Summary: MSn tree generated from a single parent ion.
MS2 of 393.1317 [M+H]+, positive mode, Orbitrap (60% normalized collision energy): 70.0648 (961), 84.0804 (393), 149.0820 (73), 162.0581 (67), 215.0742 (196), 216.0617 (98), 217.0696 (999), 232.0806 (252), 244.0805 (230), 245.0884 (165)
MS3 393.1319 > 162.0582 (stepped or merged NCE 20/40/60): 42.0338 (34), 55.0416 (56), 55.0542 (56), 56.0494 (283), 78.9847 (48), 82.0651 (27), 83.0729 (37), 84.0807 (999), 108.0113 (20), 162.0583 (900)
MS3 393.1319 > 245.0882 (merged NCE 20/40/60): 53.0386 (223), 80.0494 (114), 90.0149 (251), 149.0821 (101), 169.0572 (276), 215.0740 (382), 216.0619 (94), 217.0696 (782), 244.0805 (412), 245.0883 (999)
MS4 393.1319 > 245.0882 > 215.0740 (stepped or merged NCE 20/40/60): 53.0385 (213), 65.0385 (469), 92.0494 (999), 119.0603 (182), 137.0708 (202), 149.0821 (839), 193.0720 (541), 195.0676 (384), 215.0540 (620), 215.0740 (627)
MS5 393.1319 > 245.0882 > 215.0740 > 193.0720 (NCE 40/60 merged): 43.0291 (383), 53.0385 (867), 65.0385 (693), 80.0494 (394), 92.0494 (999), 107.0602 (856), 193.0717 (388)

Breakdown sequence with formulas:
C14H20F3N6O2S+ -(C8H8F3N5)-> C6H12NO2S+
Q: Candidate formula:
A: C14H19F3N6O2S
Q: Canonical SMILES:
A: c12nnc(C(F)(F)F)n1nc(NCC1CCCN1S(C)(=O)=O)c(C)c2C
